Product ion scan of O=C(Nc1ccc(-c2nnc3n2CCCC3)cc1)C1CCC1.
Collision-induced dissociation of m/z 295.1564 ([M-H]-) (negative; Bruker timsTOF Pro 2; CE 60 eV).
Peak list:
90.037 3
102.034 3
117.046 100
141.045 3
143.061 2
158.035 2
169.041 3
171.057 40
185.107 29
211.061 9
211.090 2
213.114 17
